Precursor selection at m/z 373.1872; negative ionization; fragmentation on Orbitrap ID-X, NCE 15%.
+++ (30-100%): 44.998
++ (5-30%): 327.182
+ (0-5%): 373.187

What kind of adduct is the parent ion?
[M+HCOO]-
Which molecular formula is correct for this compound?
C18H24N4O2
What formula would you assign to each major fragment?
327.182 C18H23N4O2-
Identify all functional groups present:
urea, benzene ring, pyrazole
Annotated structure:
O=C(NCCCc1ccccc1)Nc1cnn(C2CCOCC2)c1
